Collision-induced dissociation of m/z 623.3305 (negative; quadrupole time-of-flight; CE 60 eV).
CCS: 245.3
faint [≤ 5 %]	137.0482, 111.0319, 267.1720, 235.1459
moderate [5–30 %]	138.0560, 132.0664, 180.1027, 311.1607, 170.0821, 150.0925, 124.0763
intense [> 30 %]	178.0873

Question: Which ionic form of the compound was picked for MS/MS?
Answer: [2M-H]-
Question: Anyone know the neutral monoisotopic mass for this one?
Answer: 312.1685
Question: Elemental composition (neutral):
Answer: C15H24N2O5
Question: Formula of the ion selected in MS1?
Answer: C30H47N4O10-
Question: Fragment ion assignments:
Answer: 311.1607 C15H23N2O5-, 180.1027 C10H14NO2-, 178.0873 C10H12NO2-, 170.0821 C8H12NO3-, 150.0925 C9H12NO-, 138.0560 C7H8NO2-, 132.0664 C5H10NO3-, 124.0763 C7H10NO-
Question: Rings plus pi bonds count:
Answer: 5
Question: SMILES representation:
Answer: COCCN(CC(=O)O)C(=O)C1CC(=O)N(C2CCCC2)C1
Question: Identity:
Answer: 2-[1-(1-cyclopentyl-5-oxopyrrolidin-3-yl)-N-(2-methoxyethyl)formamido]acetic acid
